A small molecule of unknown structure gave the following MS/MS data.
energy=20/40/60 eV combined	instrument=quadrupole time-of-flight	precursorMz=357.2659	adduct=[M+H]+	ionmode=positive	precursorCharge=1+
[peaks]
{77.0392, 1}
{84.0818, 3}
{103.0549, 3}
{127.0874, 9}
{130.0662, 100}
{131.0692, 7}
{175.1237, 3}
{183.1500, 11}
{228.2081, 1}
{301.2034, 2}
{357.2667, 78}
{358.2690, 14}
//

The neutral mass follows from [M+H]+ as 357.2659 - 1.0073 = 356.2586 Da.
At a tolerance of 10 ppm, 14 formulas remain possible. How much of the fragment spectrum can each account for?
C18H33FN4O2 -0.4 ppm, 21%
C19H37N2O2P -1.8 ppm, 16%
C21H32N4O +2.8 ppm, 86%
C18H36N4OS -6.6 ppm, 17%
The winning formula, C21H32N4O, shows a +2.8 ppm deviation and RDBE 8.
Taking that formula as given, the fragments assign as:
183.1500 C10H19N2O+, loss of C11H14N2
130.0662 C9H8N+, loss of C12H25N3O
127.0874 C6H11N2O+, loss of C15H22N2
Substructures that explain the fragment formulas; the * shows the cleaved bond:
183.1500 *C(=O)NC1CCN(C(C)(C)C)CC1
130.0662 *Cc1ccc2[nH]ccc2c1
127.0874 *C(=O)NC1CCN(*)CC1
Solution: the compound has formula C21H32N4O and SMILES CCN(Cc1ccc2[nH]ccc2c1)C(=O)NC1CCN(C(C)(C)C)CC1.
